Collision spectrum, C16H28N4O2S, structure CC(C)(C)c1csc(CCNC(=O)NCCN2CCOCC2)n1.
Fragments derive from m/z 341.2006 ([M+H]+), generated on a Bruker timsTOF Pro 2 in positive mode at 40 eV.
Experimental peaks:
m=113.072;h=5, m=114.093;h=34, m=153.061;h=5, m=156.085;h=16, m=157.098;h=100, m=168.085;h=71, m=185.111;h=12, m=211.091;h=54
CCS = 187.4
